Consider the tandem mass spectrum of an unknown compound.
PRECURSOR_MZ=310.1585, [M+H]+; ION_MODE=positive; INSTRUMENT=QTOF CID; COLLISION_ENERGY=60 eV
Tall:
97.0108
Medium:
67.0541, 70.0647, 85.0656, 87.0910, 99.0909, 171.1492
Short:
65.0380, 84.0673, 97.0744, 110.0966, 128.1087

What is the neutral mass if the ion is [M+H]+? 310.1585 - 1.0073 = 309.1512 Da.
The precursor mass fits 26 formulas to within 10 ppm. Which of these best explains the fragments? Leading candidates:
C15H23N3O2S +0.4 ppm, 97%
C8H23N9S2 -1.8 ppm, 89%
C12H24FN3O3S -3.3 ppm, 97%
C12H21F2N3O4 +3.9 ppm, 97%
C8H20FN9OS +5.4 ppm, 97%
Fragment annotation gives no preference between C15H23N3O2S and C12H21F2N3O4; C15H23N3O2S is the formula (+0.4 ppm, RDBE 6).
Reading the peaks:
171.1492 C9H19N2O+, loss of C6H5NOS
128.1087 C7H14NO+, loss of C8H10N2OS
99.0909 C5H11N2+, loss of C10H13NO2S
97.0744 C5H9N2+, loss of C10H15NO2S
97.0108 C5H5S+, loss of C10H19N3O2
87.0910 C4H11N2+, loss of C11H13NO2S
85.0656 C5H9O+, loss of C10H15N3OS
70.0647 C4H8N+, loss of C11H16N2O2S
67.0541 C5H7+, loss of C10H17N3O2S
Assigned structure O=C(NCc1cccs1)N1CCN(CC2CCCO2)CC1; molecular formula C15H23N3O2S.
Other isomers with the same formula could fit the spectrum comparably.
